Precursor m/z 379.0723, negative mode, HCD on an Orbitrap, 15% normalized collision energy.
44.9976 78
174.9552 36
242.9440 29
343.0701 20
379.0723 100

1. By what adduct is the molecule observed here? [M+Cl]-
2. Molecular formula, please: C17H17ClN4O2
3. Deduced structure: O=C(NCCn1cc(-c2ccoc2)cn1)NCc1ccc(Cl)cc1
